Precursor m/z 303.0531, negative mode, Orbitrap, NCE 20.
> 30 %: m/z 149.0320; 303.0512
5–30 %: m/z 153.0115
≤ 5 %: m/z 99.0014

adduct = [M-H]-
neutral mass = 304.0606
formula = C11H11F3N4OS
smiles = Cc1cc(C(F)(F)F)nn1CCC(=O)Nc1nccs1
